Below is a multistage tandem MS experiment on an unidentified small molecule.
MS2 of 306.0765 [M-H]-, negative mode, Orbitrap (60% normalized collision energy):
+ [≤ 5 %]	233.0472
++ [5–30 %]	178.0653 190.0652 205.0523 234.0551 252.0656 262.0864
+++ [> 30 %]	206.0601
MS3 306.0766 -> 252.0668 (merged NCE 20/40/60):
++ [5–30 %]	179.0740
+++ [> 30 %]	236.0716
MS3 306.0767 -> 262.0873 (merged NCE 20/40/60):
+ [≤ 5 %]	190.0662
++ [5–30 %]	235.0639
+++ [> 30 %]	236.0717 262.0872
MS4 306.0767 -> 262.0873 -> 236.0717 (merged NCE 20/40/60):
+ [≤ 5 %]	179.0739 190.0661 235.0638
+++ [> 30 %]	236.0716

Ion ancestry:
C18H12NO4- -(C3H2O)-> C15H10NO3-
C18H12NO4- -(CO2)-> C17H12NO2- -(C2H2)-> C15H10NO2-
What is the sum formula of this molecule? C18H13NO4
Deduced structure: O=C(O)c1cc(-c2ccc3c(c2)OCCO3)nc2ccccc12
